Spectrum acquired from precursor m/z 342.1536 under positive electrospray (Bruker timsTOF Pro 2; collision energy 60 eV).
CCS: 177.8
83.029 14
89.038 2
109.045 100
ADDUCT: [M+H]+
FORMULA: C17H24FNO3S
DIAGNOSTIC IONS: 109.045 = fluorobenzyl
SMILES: CC(C(=O)NCC1CCCCC1)S(=O)(=O)Cc1ccc(F)cc1
